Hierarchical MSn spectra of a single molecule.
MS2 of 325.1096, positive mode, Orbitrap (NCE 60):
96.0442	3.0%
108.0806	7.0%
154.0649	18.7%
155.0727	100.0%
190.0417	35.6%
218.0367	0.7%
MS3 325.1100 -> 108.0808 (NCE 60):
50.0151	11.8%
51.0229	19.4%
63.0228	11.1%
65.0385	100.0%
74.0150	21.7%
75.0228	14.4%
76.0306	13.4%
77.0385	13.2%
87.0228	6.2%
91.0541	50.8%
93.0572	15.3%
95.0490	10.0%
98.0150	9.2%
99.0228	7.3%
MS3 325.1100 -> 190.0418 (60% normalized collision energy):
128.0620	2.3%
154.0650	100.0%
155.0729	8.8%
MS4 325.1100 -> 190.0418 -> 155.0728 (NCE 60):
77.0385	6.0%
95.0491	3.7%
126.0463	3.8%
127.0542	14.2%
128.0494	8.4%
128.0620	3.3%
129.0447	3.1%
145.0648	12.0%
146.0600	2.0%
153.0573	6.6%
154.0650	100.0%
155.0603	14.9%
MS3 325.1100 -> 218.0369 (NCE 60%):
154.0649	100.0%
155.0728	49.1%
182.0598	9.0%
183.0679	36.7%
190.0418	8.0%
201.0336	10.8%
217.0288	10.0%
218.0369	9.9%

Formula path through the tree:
C19H18ClN2O+ -(C12H8ClNO)-> C7H10N+
C19H18ClN2O+ -(C8H9NO)-> C11H9ClN+ -(Cl)-> C11H9N+
C19H18ClN2O+ -(C7H9N)-> C12H9ClNO+
adduct: [M+H]+
formula: C19H17ClN2O
smiles: Cc1ccccc1NC(=O)Cc1cccn1-c1ccc(Cl)cc1
